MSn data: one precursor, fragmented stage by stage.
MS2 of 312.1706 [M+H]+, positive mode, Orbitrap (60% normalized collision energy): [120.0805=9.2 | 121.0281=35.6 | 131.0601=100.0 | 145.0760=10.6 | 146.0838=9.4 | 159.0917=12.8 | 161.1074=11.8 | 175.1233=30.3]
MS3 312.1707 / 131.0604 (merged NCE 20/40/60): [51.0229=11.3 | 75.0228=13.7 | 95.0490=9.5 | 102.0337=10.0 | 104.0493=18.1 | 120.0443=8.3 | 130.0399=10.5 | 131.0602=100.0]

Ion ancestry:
C18H22N3O2+, minus C10H15NO2 gives C8H7N2+
Q: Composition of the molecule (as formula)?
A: C18H21N3O2
Q: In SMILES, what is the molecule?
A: c1cc(C(=O)NN=Cc2ccc(N(CC)CC)cc2)ccc1O
